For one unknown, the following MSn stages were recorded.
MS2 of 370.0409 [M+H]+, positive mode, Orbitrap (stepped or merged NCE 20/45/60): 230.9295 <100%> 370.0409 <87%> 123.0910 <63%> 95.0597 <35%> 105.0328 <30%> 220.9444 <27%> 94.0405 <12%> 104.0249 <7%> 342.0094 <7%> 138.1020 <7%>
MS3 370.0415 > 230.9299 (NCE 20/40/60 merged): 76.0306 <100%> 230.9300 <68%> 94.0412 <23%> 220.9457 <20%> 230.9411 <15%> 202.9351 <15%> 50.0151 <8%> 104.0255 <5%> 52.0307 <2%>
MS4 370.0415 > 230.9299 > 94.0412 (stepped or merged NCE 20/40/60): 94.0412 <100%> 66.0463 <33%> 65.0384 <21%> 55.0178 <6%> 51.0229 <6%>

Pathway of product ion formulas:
C14H17IN3O+ -(C7H13N3)-> C7H4IO+
Predicted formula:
C14H16IN3O
Assigned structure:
CCn1nc(C)c(NC(=O)c2cccc(I)c2)c1C
